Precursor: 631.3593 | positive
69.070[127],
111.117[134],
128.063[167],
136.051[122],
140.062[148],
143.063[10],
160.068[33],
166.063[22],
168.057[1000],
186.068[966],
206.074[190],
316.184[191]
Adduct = [2M+H]+
Formula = C15H23F2N3O2
Precursor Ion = C30H47F4N6O4+
Rdbe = 5
Groups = amide, pyrazole
Smiles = n1[nH]c(C)c(NC(=O)COC2CCCCC2CC)c1C(F)F
Name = N-[3-(difluoromethyl)-5-methyl-1H-pyrazol-4-yl]-2-[(2-ethylcyclohexyl)oxy]acetamide
Instrument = Bruker timsTOF Pro 2
Collision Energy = 60 eV
Ccs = 254.8
